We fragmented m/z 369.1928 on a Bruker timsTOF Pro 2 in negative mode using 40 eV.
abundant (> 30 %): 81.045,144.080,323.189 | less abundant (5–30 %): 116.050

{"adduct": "[M+HCOO]-", "formula": "C19H24N4O", "precursor_ion": "C20H25N4O3-", "smiles": "CCn1cc(C(=O)NCC(C)Cn2ccnc2C)c2ccccc21"}
